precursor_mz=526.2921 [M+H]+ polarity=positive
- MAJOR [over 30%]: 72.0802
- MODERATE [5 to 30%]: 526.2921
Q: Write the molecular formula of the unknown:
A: C30H35N7O2
Q: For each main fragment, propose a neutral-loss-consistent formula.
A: 72.0802 C4H10N+
Q: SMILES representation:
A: C=CC(=O)Nc1cc(Nc2nccc(-c3cn(C4CC4)c4ccccc34)n2)c(OC)cc1N(C)CCN(C)C
Q: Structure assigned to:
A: Almonertinib
Q: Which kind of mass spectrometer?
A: Orbitrap ID-X
Q: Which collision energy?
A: NCE 20
